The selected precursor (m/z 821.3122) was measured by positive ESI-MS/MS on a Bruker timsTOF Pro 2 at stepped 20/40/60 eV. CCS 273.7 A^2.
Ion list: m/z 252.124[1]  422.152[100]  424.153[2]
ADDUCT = [2M+Na]+
FORMULA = C21H25N3O3S
